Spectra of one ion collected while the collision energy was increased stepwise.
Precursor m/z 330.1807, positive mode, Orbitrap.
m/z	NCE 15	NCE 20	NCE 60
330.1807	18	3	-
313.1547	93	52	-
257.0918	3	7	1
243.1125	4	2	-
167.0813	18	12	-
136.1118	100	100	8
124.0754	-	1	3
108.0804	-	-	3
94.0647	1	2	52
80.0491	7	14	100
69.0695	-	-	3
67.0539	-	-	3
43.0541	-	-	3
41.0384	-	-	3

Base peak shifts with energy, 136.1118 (C9H14N+) first, then 80.0491 (C5H6N+) at the top of the ramp.
ADDUCT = [M+H]+
FRAGMENTS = 313.1547 C18H21N2O3+, 167.0813 C8H11N2O2+, 136.1118 C9H14N+, 94.0647 C6H8N+, 80.0491 C5H6N+
FORMULA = C18H23N3O3
SMILES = COc1ccc(C(N)=O)cc1NC(=O)C(CC(C)C)n1cccc1
